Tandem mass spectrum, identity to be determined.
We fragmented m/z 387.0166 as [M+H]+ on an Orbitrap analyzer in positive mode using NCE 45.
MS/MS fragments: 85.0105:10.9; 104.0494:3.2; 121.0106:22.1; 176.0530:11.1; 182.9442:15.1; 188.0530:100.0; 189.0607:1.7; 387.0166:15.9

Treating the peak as [M+H]+ leaves a neutral of 387.0166 - 1.0073 = 386.0093 Da.
Elemental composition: C18H15BrN2OS, +1.2 ppm, RDBE 12.
Explained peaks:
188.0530 C11H10NS+, loss of C7H6BrNO
182.9442 C7H4BrO+, loss of C11H12N2S
176.0530 C10H10NS+, loss of C8H6BrNO
104.0494 C7H6N+, loss of C11H10BrNOS
Compound: Cc1nc(-c2ccccc2)sc1CNC(=O)c1cccc(Br)c1; Formula: C18H15BrN2OS
